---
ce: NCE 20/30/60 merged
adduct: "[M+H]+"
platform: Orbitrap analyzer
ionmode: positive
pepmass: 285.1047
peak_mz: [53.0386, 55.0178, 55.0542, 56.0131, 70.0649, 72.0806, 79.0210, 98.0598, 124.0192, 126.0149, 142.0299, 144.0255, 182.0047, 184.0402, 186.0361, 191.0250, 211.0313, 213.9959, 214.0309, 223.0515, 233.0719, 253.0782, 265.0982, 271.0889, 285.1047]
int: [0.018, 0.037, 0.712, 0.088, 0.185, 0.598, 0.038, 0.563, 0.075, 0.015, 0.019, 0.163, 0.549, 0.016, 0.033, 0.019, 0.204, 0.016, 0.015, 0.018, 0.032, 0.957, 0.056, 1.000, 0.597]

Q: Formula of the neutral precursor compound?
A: C13H14F2N2O3
Q: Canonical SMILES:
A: COC(=O)c1c(F)ccc(NC(=O)N2CCCC2)c1F
